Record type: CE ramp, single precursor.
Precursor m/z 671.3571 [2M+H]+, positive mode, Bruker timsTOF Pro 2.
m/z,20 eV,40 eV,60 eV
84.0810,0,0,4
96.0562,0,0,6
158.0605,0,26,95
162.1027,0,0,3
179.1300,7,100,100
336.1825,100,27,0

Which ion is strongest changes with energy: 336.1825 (C19H22N5O+) at the low end, 179.1300 (C9H15N4+) at the high end.
- Which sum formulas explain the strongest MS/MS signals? 336.1825 C19H22N5O+; 179.1300 C9H15N4+; 158.0605 C10H8NO+
- Give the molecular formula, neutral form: C19H21N5O
- Resolved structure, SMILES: Cc1[nH]c2ccccc2c1C(=O)N1CCC(Nc2cccnn2)CC1
- Identify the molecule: N-[1-(2-methyl-1H-indole-3-carbonyl)piperidin-4-yl]pyridazin-3-amine
